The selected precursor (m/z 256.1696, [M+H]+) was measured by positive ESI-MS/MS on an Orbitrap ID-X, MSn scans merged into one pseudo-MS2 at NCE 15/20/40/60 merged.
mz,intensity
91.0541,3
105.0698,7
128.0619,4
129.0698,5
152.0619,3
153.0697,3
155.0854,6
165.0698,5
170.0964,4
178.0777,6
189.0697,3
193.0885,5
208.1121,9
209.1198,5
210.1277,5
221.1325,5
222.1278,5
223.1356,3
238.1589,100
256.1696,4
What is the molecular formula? C17H21NO
Identified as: UNII-3I7Q54OZV9
SMILES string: Cc1cccc(C#CC2(O)CCCC3NCCC32)c1
